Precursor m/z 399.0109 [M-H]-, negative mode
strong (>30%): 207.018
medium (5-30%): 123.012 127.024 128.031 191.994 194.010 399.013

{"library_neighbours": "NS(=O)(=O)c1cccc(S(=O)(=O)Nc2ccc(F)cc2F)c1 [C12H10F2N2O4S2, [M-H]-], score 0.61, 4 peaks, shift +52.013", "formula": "C16H14F2N2O2S3", "fragments": "207.018 C10H9NS2-; 194.010 C9H8NS2-; 191.994 C9H6NS2-; 128.031 C6H4F2N-", "smiles": "CCc1nc(-c2cc(S(=O)(=O)Nc3ccc(F)cc3F)c(C)s2)cs1", "instrument": "Orbitrap ID-X", "collision_energy": "NCE 45%"}
